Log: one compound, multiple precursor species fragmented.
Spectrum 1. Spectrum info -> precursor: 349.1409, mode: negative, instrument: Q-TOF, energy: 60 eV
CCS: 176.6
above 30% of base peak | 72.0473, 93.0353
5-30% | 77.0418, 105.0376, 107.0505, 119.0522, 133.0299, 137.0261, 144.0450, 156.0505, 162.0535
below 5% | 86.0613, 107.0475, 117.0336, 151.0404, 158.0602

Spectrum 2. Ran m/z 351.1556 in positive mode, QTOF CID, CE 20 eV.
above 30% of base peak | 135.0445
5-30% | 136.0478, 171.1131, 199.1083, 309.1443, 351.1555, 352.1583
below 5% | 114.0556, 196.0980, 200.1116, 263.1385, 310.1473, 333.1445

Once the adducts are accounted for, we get 350.1482 from 349.1409 as [M-H]-, 350.1483 from 351.1556 as [M+H]+.
1. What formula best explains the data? C17H22N2O6
2. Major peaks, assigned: from the [M+H]+ precursor, 309.1443 C15H21N2O5+, 263.1385 C14H19N2O3+, 199.1083 C9H15N2O3+, 171.1131 C8H15N2O2+, 135.0445 C8H7O2+
3. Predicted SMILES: COc1ccccc1C(=O)N1CCOC(CN(CC(=O)O)C(C)=O)C1
